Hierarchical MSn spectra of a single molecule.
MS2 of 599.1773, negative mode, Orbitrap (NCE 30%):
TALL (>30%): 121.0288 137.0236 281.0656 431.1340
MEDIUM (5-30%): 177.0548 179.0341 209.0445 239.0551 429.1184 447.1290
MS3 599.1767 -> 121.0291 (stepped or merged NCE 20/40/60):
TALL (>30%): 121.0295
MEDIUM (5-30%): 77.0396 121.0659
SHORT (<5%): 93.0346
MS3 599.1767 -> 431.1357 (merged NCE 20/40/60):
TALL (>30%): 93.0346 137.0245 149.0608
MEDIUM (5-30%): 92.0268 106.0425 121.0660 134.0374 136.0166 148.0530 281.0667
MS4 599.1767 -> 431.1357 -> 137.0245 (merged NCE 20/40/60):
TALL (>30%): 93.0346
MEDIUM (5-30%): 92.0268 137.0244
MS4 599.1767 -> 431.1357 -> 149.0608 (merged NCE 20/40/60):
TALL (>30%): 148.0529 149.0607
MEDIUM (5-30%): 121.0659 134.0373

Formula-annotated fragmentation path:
C30H31O13- -(C23H26O11)-> C7H5O2-
C30H31O13- -(C8H8O4)-> C22H23O9- -(C15H18O6)-> C7H5O3-
C30H31O13- -(C8H8O4)-> C22H23O9- -(C13H14O7)-> C9H9O2-
{"adduct": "[M-H]-", "formula": "C30H32O13", "name": "mudanpioside C", "smiles": "CC12CC3(O)OC(O1)C1(COC(=O)c4ccccc4)C3CC21OC1OC(COC(=O)c2ccc(O)cc2)C(O)C(O)C1O"}
